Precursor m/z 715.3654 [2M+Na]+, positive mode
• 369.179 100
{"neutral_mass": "346.1893", "formula": "C19H26N2O4", "fragments": "369.179 C19H26N2NaO4+", "rdbe": "8", "instrument": "Bruker timsTOF Pro 2", "collision_energy": "20/40/60 eV combined", "ccs": "258.1"}
